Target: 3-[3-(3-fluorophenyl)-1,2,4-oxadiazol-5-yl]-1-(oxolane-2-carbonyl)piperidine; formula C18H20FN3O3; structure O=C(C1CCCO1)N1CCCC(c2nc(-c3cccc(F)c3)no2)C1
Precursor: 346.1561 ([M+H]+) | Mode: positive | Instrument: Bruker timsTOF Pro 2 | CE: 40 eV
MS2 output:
71.0493:100(C4H7O+) 82.0650:5(C5H8N+)
84.0809:55(C5H10N+) 112.0756:21(C6H10NO+)
149.0513:3(C8H6FN2+) 163.0306:9(C8H4FN2O+)
191.0983:3(C11H12FN2+) 219.0933:6(C12H12FN2O+)
248.1202:18(C13H15FN3O+)
